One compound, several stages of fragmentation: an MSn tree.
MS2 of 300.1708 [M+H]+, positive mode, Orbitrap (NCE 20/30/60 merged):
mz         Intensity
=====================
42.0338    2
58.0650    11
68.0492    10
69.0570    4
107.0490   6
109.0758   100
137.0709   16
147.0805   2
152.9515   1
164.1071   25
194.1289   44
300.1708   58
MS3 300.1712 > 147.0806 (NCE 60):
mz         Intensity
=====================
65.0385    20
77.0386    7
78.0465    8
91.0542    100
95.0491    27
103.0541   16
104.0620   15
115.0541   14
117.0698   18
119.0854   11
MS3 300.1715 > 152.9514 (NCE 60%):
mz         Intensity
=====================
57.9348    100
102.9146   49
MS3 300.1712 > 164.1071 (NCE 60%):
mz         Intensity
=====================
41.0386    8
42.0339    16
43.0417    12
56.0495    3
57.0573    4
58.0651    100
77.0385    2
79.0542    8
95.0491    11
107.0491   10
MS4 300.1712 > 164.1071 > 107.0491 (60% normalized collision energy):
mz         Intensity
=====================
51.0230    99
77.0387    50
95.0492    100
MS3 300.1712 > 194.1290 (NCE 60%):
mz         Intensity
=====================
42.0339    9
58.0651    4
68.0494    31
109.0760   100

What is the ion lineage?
C17H22N3O2+ -(C7H11N3O)-> C10H11O+
C17H22N3O2+ -(C7H8N2O)-> C10H14NO+ -(C3H7N)-> C7H7O+
C17H22N3O2+ -(C7H6O)-> C10H16N3O+
Deduce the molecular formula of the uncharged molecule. C17H21N3O2. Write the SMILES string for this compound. C1c2ccccc2OC(C)CN1C(=O)Cc1c(C)n[nH]c1C.
